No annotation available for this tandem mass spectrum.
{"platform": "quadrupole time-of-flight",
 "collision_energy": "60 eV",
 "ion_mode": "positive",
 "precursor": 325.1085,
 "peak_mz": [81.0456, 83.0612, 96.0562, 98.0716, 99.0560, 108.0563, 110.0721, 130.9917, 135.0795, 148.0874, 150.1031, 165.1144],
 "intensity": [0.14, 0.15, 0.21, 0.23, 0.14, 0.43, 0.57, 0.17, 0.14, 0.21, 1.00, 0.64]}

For [M+H]+ the neutral molecule weighs 325.1085 - 1.0073 = 324.1012.
70 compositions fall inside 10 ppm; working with C12H16N6O3S (+2.4 ppm; RDBE 8).
Observed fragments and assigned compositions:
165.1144 C8H13N4+, loss of C4H4N2O3S
150.1031 C8H12N3+, loss of C4H5N3O3S
148.0874 C8H10N3+, loss of C4H7N3O3S
130.9917 C3H3N2O2S+, loss of C9H14N4O
110.0721 C5H8N3+, loss of C7H9N3O3S
108.0563 C5H6N3+, loss of C7H11N3O3S
98.0716 C4H8N3+, loss of C8H9N3O3S
96.0562 C4H6N3+, loss of C8H11N3O3S
83.0612 C4H7N2+, loss of C8H10N4O3S
Fragment-to-structure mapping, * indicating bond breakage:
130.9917 *S(=O)(=O)c1c[nH]cn1
110.0721 *CN(*)c1ccnn1C
108.0563 *CN(*)c1ccnn1C
98.0716 *N(*)c1ccnn1C
Final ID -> Cn1nccc1N1CCCC(NS(=O)(=O)c2c[nH]cn2)C1=O | C12H16N6O3S
